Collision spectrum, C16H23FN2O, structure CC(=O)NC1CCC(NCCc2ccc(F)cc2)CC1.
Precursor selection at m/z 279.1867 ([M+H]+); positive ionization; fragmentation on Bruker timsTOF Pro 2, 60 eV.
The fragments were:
+++ 30-100% | 123.0609 [C8H8F+] / 103.0547 [C8H7+] / 81.0705 [C6H9+] / 79.0549 / 77.0393
++ 5-30% | 98.0969 [C6H12N+]
+ 0-5% | 121.0456 [C8H6F+] / 102.0465 [C8H6+] / 101.0394 / 97.0454 [C6H6F+] / 95.0298 [C6H4F+]
